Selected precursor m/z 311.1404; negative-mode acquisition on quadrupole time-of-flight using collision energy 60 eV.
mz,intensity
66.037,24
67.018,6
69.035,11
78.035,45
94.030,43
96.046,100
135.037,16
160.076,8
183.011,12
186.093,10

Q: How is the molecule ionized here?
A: [M-H]-
Q: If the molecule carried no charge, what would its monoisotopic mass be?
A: 312.1474
Q: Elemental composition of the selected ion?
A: C18H19N2O3-
Q: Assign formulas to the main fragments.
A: 186.093 C12H12NO-, 160.076 C10H10NO-, 96.046 C5H6NO-, 94.030 C5H4NO-, 78.035 C5H4N-, 69.035 C4H5O-, 67.018 C4H3O-, 66.037 C4H4N-
Q: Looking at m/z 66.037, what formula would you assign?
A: C4H4N-
Q: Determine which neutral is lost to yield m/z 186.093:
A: C6H7NO2
Q: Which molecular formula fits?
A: C18H20N2O3
Q: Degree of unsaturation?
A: 10
Q: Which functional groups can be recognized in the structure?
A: amide, benzene ring, furan
Q: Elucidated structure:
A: C(C)(NC(=O)c1ccc2c(c1)CCC2)C(=O)NCc1ccco1
